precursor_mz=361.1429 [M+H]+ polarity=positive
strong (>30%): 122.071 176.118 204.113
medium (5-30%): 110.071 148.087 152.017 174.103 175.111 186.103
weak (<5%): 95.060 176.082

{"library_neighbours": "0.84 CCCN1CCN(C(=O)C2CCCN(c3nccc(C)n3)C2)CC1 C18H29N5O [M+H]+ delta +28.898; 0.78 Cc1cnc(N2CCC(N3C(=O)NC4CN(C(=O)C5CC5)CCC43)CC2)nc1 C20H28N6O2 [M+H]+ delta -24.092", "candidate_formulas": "C18H21ClN4O2 (+0.9 ppm), C13H26FO8P (+1.9 ppm), C12H22F2N2O8 (+3.3 ppm), C17H25ClO6 (+4.6 ppm), C11H23F2N4O5P (-5.0 ppm); 46 CHNOPSFCl formulas within 5 ppm", "formula": "C18H21ClN4O2", "smiles": "c1cc(C)nnc1N1CCC(C(=O)Nc2cc(Cl)ccc2OC)CC1", "name": "N-(5-chloro-2-methoxyphenyl)-1-(6-methylpyridazin-3-yl)piperidine-4-carboxamide", "instrument": "Orbitrap ID-X", "collision_energy": "45% (normalized)"}
